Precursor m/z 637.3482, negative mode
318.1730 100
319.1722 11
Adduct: [2M-H]-
Neutral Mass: 319.1784
Formula: C18H25NO4
Precursor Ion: C36H49N2O8-
Instrument: Bruker timsTOF Pro 2
Collision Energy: 40 eV
Ccs: 253.0
